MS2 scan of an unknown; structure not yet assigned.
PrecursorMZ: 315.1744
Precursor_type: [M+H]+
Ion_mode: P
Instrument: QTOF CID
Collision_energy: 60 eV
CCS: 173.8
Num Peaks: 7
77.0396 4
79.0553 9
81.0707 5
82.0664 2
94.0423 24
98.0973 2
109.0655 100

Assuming [M+H]+, subtracting the adduct gives 315.1744 - 1.0073 = 314.1671 Da for the neutral.
formula_candidates=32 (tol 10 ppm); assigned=C15H26N2O3S; error=+2.3 ppm; rdbe=4
The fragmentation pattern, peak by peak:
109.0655 C7H9O+, loss of C8H18N2O2S
94.0423 C6H6O+, loss of C9H21N2O2S
81.0707 C6H9+, loss of C9H18N2O3S
79.0553 C6H7+, loss of C9H20N2O3S
77.0396 C6H5+, loss of C9H22N2O3S
Bond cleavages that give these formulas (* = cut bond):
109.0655 *Cc1ccc(CC)o1
94.0423 *c1ccc(CC)o1
Result: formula C15H26N2O3S, SMILES CCc1ccc(CN2CCCC(CN(C)S(C)(=O)=O)C2)o1
